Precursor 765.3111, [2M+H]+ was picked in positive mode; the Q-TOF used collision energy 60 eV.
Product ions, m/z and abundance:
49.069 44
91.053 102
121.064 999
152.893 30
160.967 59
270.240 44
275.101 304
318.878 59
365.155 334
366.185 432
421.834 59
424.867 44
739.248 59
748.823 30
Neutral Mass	382.1529
Formula	C21H22N2O5
Precursor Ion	C42H45N4O10+
Fragments	275.101 C14H15N2O4+; 121.064 C8H9O+; 91.053 C7H7+
Smiles	COc1ccc(CN2CC(C(=O)NCc3cccc(C(=O)O)c3)CC2=O)cc1
Name	3-[({1-[(4-methoxyphenyl)methyl]-5-oxopyrrolidin-3-yl}formamido)methyl]benzoic acid
